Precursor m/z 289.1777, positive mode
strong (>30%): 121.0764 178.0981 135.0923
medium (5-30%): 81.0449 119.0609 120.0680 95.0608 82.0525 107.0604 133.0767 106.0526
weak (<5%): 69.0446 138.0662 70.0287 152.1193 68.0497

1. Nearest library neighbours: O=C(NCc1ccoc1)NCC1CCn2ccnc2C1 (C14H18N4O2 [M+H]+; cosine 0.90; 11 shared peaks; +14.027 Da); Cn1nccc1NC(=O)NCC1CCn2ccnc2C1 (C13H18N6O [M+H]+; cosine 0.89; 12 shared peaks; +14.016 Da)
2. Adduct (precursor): [M+H]+
3. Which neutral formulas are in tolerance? C14H20N6O (+2.0 ppm), C11H21FN6O2 (-2.0 ppm), C12H25N4O2P (-3.8 ppm), C13H25ClN4O (-4.4 ppm), C8H22F2N6O3 (-6.0 ppm); 15 CHNOPSFCl formulas within 10 ppm
4. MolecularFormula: C14H20N6O
5. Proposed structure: C(=O)(NCCn1cccn1)NCC1CCn2ccnc2C1
6. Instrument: Bruker timsTOF Pro 2
7. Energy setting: 60 eV
8. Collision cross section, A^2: 157.6
